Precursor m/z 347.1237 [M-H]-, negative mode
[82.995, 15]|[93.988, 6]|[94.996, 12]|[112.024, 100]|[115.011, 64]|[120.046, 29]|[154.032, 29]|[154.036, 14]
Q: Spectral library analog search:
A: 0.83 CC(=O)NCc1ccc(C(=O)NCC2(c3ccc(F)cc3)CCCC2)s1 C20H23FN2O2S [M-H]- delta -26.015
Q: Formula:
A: C18H21FN2O2S
Q: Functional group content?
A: amide; benzene ring; thiophene; aryl fluoride
Q: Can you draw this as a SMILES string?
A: CC(=O)NCc1ccc(C(=O)NCC(C)(C)c2ccc(F)cc2)s1
Q: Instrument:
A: Bruker timsTOF Pro 2
Q: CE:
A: 60 eV
Q: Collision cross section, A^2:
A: 191.9
